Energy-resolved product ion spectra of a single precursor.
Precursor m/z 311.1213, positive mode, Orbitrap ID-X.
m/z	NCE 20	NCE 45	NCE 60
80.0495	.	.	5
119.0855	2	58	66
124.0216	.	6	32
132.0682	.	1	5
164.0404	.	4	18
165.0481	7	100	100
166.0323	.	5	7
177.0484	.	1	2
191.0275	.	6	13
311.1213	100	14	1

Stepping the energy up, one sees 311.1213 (C18H19N2OS+) lose its lead to 165.0481 (C8H9N2S+).
What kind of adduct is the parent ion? [M+H]+. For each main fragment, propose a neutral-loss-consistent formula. 191.0275 C9H7N2OS+, 165.0481 C8H9N2S+, 164.0404 C8H8N2S+, 119.0855 C9H11+. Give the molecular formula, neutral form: C18H18N2OS. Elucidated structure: Cc1ccc(CC(=O)Nc2ccc3sc(C)nc3c2)c(C)c1.
